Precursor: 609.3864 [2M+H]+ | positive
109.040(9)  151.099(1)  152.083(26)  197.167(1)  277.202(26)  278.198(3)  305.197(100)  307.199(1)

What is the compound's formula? C16H24N4O2. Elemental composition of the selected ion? C32H49N8O4+. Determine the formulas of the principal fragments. 305.197 C16H25N4O2+; 277.202 C15H25N4O+; 152.083 C7H10N3O+; 109.040 C5H5N2O+. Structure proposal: Cc1nc(C(=O)N2CCNC(=O)C2CC2CCCCC2)c[nH]1. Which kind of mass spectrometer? Bruker timsTOF Pro 2. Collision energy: 20/40/60 eV combined. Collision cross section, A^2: 247.7.
